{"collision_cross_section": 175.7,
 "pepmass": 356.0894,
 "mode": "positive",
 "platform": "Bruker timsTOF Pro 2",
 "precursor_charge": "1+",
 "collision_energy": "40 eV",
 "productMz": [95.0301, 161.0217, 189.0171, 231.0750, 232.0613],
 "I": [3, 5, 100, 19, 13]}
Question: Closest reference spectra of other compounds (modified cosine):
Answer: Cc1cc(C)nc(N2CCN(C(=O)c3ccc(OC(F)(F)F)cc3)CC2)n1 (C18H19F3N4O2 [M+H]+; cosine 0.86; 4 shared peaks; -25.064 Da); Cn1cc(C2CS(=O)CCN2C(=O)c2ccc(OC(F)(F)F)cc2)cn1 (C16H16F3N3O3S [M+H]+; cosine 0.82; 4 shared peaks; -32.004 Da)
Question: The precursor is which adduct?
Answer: [M+H]+
Question: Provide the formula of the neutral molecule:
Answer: C12H16F3N3O4S
Question: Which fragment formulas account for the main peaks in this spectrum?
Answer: 231.0750 C10H10F3N2O+, 161.0217 C7H4F3O+
Question: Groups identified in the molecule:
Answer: amide, sulfonamide, benzene ring, trifluoromethyl
Question: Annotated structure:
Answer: CN(C)S(=O)(=O)NCCNC(=O)c1ccc(OC(F)(F)F)cc1
